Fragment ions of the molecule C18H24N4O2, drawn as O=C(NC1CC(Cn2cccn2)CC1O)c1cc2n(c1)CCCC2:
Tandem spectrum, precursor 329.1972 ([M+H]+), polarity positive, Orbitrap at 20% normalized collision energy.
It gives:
MZ        height
69.0443   4
122.0959  2
147.0912  15
148.0752  100
165.1018  3
311.1868  34
329.1970  7
